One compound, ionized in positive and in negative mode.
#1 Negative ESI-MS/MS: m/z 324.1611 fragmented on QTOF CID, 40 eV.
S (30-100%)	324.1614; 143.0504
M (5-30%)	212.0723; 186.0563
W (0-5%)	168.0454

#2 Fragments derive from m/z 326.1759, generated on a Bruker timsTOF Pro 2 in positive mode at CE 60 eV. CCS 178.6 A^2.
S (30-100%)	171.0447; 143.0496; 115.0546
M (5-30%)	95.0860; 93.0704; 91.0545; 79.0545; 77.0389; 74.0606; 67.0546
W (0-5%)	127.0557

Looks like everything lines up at 325.1684 from 324.1611 as [M-H]-, 325.1686 from 326.1759 as [M+H]+ neutral.
1. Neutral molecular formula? C20H23NO3
2. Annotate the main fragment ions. from the [M+H]+ precursor, 171.0447 C11H7O2+, 143.0496 C10H7O+, 115.0546 C9H7+, 95.0860 C7H11+, 79.0545 C6H7+
3. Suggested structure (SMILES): c12ccccc1c(O)c(C(=O)NC1CCOC3(CCCC3)C1)cc2
